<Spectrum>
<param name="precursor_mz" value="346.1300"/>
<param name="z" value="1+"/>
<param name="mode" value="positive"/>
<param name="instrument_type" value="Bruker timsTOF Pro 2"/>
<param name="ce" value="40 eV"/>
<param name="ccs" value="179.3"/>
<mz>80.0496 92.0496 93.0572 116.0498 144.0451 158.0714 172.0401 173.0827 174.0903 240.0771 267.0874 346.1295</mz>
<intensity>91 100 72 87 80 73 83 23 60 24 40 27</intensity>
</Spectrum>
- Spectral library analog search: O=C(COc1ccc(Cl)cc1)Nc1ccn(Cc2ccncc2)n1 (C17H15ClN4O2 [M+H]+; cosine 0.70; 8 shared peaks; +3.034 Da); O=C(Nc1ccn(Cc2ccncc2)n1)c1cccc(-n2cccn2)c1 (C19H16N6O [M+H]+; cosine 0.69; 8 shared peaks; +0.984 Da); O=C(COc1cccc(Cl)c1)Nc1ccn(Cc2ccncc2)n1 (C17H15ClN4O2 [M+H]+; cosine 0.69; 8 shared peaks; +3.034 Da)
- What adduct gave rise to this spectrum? [M+H]+
- Calc. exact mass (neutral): 345.1226
- Formula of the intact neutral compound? C19H15N5O2
- Molecular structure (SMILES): O=C(Nc1cnn(Cc2ccncc2)c1)c1cc(O)nc2ccccc12
